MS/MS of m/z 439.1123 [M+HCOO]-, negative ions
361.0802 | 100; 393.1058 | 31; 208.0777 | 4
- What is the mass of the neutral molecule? 394.1140
- Possible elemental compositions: C19H17F3N2O4 (+0.1 ppm), C11H21F3N4O6S (+1.8 ppm), C12H23ClF3N4O3P (-1.9 ppm), C12H14F4N8O3 (+4.1 ppm), C18H15FN8S (+4.2 ppm); 95 CHNOPSFCl formulas within 5 ppm
- Which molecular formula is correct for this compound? C19H17F3N2O4
- Main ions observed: 393.1058 C19H16F3N2O4-, 361.0802 C18H12F3N2O3-, 208.0777 C11H11FNO2-
- Structure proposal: Fc1ccc2c(c1)C(C(=O)Nc1cccc(OC(F)F)c1)N(C(=O)OC)CC2
- Which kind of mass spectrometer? Orbitrap ID-X
- CE: NCE 20%
